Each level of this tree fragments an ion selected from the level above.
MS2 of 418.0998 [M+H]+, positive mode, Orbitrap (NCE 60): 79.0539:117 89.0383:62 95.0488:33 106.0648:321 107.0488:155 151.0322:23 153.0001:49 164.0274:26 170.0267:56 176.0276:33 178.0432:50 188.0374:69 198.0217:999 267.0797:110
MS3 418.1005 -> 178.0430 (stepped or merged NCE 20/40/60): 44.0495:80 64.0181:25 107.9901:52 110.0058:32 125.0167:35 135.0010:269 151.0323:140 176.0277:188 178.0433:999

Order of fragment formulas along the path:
C18H20N5O3S2+ -(C10H12N2O3S)-> C8H8N3S+
FORMULA: C18H19N5O3S2
SMILES: Cc1ccc(S(N)(=O)=O)cc1C(=O)N1CCN(c2ncnc3sccc23)CC1
